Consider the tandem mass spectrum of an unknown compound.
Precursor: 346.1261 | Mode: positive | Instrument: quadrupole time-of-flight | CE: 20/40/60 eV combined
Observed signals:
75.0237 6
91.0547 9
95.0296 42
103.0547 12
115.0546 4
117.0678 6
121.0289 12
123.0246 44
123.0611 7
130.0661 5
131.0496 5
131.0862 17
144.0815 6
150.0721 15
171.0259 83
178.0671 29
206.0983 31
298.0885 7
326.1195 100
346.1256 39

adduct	[M+H]+
formula	C19H17F2NO3
groups	amide; benzene ring; pyrrolidine
smiles	O=C(c1ccccc1OC(F)F)N1CCC2(C1)OCc1ccccc12
